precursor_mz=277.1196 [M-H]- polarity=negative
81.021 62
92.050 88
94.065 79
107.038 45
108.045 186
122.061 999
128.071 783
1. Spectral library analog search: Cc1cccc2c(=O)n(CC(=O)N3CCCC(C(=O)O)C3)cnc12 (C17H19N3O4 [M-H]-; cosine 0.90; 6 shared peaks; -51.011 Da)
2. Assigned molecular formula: C14H18N2O4
3. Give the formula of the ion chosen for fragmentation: C14H17N2O4-
4. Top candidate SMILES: c1cc(C)c(=O)n(CC(=O)N2CCCC(C(=O)O)C2)c1
5. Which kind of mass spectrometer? Bruker timsTOF Pro 2
6. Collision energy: 40 eV
7. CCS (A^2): 177.4
